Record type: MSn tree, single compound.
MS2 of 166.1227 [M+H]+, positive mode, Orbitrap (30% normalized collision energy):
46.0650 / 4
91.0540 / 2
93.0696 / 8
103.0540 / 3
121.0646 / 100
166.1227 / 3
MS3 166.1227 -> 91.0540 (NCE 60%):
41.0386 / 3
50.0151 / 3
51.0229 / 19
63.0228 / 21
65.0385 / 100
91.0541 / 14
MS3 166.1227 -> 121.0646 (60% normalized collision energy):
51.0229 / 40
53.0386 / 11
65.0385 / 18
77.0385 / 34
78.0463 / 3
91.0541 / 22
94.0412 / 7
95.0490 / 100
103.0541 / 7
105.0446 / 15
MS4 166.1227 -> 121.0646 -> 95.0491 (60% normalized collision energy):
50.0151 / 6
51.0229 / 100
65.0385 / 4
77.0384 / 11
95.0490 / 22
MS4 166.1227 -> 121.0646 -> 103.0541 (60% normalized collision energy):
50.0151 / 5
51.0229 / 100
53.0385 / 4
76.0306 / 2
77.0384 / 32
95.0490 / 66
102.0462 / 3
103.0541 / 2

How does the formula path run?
C10H16NO+ -(C3H9NO)-> C7H7+
C10H16NO+ -(C2H7N)-> C8H9O+ -(C2H2)-> C6H7O+
C10H16NO+ -(C2H7N)-> C8H9O+ -(H2O)-> C8H7+
Question: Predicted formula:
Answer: C10H15NO
Question: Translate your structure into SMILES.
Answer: CN(C)CCc1ccc(O)cc1
Question: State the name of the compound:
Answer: Hordenine
Question: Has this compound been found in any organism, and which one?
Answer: Acacia holosericea, Acacia harpophylla, Acacia spirorbis, Acacia baileyana, among others
